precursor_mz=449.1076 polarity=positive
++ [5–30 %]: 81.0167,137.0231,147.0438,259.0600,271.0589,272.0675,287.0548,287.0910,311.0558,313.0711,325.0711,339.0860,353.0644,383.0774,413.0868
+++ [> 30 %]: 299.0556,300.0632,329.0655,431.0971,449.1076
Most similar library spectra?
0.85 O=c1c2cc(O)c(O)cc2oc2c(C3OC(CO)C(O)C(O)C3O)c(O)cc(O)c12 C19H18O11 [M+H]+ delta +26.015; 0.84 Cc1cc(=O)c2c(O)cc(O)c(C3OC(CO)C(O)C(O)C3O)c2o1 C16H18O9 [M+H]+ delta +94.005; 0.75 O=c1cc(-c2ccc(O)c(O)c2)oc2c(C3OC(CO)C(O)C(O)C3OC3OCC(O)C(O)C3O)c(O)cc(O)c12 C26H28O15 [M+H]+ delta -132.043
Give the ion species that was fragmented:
[M+H-H2O]+
MONOISOTOPIC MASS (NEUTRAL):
466.1111
Deduce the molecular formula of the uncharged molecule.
C21H22O12
Peak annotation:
329.0655 C17H13O7+; 300.0632 C16H12O6+; 299.0556 C16H11O6+
Enter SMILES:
c1(O)ccc(C(=O)OCC2OC(Oc3ccc(C(=O)O)cc3OC)C(O)C(O)C2O)cc1O
Instrument:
Orbitrap ID-X
Collision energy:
NCE 20/60 merged
